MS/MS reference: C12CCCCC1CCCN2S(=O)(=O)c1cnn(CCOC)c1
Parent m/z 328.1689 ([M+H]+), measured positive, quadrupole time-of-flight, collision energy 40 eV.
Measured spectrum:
mz,intensity,formula
189.034,100,
81.070,52,C6H9+
130.991,17,C3H3N2O2S+
96.081,11,C6H10N+
79.054,10,C6H7+
138.128,10,C9H16N+
67.054,8,C5H7+
191.031,8,
123.117,5,C9H15+
159.023,5,
95.086,5,C7H11+
95.060,4,C5H7N2+
86.060,3,
121.101,2,C9H13+
